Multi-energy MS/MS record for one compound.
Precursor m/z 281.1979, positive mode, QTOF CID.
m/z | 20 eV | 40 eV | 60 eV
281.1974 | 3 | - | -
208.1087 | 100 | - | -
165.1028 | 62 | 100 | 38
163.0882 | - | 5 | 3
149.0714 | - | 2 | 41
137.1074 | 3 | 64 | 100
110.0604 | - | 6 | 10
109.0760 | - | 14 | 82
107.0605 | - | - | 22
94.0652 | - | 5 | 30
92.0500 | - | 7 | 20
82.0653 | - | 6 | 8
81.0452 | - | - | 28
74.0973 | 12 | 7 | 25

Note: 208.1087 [C10H14N3O2+] is the top peak at low CE, replaced by 137.1074 [C8H13N2+] once the energy is high.
{"adduct": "[M+H]+", "fragments": "208.1087 C10H14N3O2+; 165.1028 C9H13N2O+; 149.0714 C8H9N2O+; 137.1074 C8H13N2+; 109.0760 C6H9N2+; 107.0605 C6H7N2+; 81.0452 C4H5N2+; 74.0973 C4H12N+", "formula": "C14H24N4O2", "smiles": "CCc1n[nH]c(=O)c(CNC(=O)N(CC)CC)c1CC"}
